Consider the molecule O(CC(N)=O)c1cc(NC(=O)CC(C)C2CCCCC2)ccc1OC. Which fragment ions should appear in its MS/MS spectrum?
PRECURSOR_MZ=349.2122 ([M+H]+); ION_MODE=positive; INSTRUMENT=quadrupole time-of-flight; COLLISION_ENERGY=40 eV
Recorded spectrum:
over 30%: 137.0476 152.0712 140.0710 135.1173. 5 to 30%: 108.0449 109.1017 124.0761 292.1908 93.0701 107.0858 139.0607 179.0581 79.0545. up to 5%: 80.0498 180.0646 69.0704.
Ion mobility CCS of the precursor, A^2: 189.6
